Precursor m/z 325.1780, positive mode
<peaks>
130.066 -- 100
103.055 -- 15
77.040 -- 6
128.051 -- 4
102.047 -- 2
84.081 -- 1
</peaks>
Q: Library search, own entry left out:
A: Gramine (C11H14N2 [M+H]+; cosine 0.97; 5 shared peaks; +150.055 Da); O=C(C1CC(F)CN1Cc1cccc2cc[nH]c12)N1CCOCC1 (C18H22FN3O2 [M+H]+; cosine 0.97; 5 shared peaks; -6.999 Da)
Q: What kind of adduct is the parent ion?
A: [M+H]+
Q: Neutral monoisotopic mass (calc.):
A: 324.1699
Q: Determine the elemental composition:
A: C17H20N6O
Q: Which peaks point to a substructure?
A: 77.040 = phenyl
Q: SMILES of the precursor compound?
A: NC(=O)c1ncn(C2CCCN(Cc3cccc4cc[nH]c34)C2)n1
Q: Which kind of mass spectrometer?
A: Bruker timsTOF Pro 2
Q: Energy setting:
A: 60 eV
Q: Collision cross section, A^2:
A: 175.5
